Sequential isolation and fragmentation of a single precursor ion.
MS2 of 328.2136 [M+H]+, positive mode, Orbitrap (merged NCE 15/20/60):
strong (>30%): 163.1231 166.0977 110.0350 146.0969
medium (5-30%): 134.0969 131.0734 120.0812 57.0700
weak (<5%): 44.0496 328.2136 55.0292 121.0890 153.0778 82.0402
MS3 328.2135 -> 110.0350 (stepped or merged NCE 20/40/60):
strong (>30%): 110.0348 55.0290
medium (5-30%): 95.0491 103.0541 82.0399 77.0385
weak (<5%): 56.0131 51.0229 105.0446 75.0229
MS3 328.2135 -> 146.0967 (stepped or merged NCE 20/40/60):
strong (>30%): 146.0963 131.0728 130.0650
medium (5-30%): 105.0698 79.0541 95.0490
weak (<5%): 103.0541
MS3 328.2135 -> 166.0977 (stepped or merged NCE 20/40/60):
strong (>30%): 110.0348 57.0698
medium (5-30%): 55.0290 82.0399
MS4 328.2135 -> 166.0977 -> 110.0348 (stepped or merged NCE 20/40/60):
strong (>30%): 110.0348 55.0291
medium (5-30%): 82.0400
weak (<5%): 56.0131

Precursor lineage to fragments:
C18H26N5O+ -(C14H22N2)-> C4H4N3O+
C18H26N5O+ -(C8H14N4O)-> C10H12N+
C18H26N5O+ -(C10H14N2)-> C8H12N3O+ -(C4H8)-> C4H4N3O+
Q: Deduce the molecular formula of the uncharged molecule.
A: C18H25N5O
Q: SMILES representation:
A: CN1CCN(C(=O)Nc2cnn(C(C)(C)C)c2)Cc2ccccc21
